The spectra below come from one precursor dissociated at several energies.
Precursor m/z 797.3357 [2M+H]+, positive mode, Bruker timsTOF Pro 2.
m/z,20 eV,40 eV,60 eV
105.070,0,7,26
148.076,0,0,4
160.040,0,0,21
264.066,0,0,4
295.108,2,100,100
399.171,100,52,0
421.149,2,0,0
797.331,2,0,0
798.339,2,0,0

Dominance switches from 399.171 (C25H23N2O3+) to 295.108 (C17H15N2O3+) across the collision energy range.
FRAGMENTS	399.171 C25H23N2O3+, 295.108 C17H15N2O3+, 160.040 C9H6NO2+, 105.070 C8H9+
FORMULA	C25H22N2O3
SMILES	CC(c1ccccc1)N(C)C(=O)c1ccc(CN2C(=O)c3ccccc3C2=O)cc1
NAME	4-[(1,3-dioxo-2,3-dihydro-1H-isoindol-2-yl)methyl]-N-methyl-N-(1-phenylethyl)benzamide
